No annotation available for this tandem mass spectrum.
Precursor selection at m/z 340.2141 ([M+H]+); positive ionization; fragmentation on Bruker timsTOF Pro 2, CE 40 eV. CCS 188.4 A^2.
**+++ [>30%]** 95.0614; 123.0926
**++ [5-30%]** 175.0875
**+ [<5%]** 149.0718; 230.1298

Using [M+H]+, the arithmetic 340.2141 - 1.0073 gives 339.2068 Da for M.
Candidates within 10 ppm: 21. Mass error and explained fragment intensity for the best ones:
C16H26FN5O2 -0.7 ppm, 100%
C17H30N3O2P -2.2 ppm, 100%
C19H25N5O +2.7 ppm, 100%
C13H27F2N5O3 -4.0 ppm, 99%
C12H30N5O4P +9.7 ppm, 100%
Candidate C19H25N5O preferred (+2.7 ppm, RDBE 10); candidates such as C16H26FN5O2 achieve the same coverage only with more heteroatom kinds.
Fragment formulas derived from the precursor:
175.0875 C10H11N2O+, loss of C9H15N3
123.0926 C7H11N2+, loss of C12H15N3O
95.0614 C5H7N2+, loss of C14H19N3O
Best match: 2-{4-[2-(1-ethyl-1H-pyrazol-4-yl)ethyl]piperazin-1-yl}-5-methyl-1,3-benzoxazole (C19H25N5O), SMILES CCn1cc(CCN2CCN(c3nc4cc(C)ccc4o3)CC2)cn1
